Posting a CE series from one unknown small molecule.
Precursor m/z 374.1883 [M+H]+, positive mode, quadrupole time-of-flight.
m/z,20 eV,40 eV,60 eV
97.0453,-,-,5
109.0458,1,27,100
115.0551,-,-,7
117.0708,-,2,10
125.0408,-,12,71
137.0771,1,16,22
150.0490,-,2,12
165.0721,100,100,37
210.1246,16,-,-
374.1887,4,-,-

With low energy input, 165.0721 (C10H10FO+) is the prominent product ion; with high energy input, 109.0458 (C7H6F+) is.
{"fragments": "165.0721 C10H10FO+, 137.0771 C9H10F+, 125.0408 C7H6FO+, 109.0458 C7H6F+", "formula": "C20H24FN3O3", "smiles": "O=C(CCc1nc(C2CCCC2)no1)NC1CCCOc2cc(F)ccc21"}
